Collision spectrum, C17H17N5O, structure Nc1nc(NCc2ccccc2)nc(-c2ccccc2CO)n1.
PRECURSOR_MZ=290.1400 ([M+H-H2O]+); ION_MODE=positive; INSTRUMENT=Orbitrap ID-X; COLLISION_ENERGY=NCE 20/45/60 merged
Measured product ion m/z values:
Mass | 91.0540 | 133.0759 | 158.0712 | 290.1405
height | 100 | 15 | 8 | 70
ann | C7H7+ | - | C9H8N3+ | C17H16N5+
